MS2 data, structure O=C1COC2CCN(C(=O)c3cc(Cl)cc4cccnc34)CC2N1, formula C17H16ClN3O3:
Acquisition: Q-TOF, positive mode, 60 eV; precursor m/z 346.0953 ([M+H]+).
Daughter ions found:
| m/z | rel. int. |
|---|---|
| 126.034 | 9 |
| 127.042 | 30 |
| 135.000 | 2 |
| 154.041 | 3 |
| 162.011 | 100 |
| 190.006 | 39 |
Collision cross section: 171.2
